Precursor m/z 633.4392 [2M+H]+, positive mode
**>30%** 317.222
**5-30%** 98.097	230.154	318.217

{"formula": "C19H28N2O2", "fragments": "317.222 C19H29N2O2+, 230.154 C15H20NO+, 98.097 C6H12N+", "smiles": "Cc1ccccc1CC(=O)N1CCC(CN2CCOCC2)CC1", "instrument": "Bruker timsTOF Pro 2", "collision_energy": "40 eV", "ccs": "253.6"}
